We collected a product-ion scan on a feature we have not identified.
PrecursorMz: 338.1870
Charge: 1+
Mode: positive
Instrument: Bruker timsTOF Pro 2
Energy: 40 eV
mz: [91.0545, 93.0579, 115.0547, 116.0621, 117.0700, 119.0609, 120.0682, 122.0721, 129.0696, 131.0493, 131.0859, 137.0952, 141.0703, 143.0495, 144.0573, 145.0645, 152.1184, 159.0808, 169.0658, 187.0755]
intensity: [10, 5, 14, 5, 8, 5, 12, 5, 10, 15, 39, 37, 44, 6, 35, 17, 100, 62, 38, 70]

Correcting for [M+H]+, the parent compound comes out at 338.1870 - 1.0073 = 337.1797 Da.
Mass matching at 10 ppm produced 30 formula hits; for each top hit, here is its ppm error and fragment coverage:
C13H23N9S 0.0 ppm, 93%
C20H23N3O2 +2.1 ppm, 100%
C15H24ClN7 +4.6 ppm, 100%
C13H20FN9O +6.6 ppm, 100%
Peak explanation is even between C20H23N3O2 and C15H24ClN7. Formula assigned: C20H23N3O2 (+2.1 ppm, RDBE 11).
Formulas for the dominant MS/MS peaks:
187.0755 C12H11O2+, loss of C8H13N3
159.0808 C11H11O+, loss of C9H13N3O
152.1184 C8H14N3+, loss of C12H10O2
141.0703 C11H9+, loss of C9H15N3O2
131.0859 C10H11+, loss of C10H13N3O2
Fragment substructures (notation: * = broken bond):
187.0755 *C(=O)C1CC12CCOc1ccccc12
159.0808 *C1CC12CCOc1ccccc12
152.1184 *N(C)c1cccnc1N(C)C
Hence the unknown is CN(C)c1ncccc1N(C)C(=O)C1CC12CCOc1ccccc12, corresponding to C20H23N3O2.
